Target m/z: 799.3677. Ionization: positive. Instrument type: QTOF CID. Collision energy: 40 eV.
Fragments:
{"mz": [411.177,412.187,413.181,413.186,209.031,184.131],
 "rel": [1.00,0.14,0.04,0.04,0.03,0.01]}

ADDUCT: [2M+Na]+
FORMULA: C23H24N4O2
NAME: 1-{2-oxo-2-[4-(3-phenylprop-2-en-1-yl)piperazin-1-yl]ethyl}-1,2-dihydroquinoxalin-2-one
SMILES: N1(C(=O)Cn2c(=O)cnc3ccccc32)CCN(CC=Cc2ccccc2)CC1
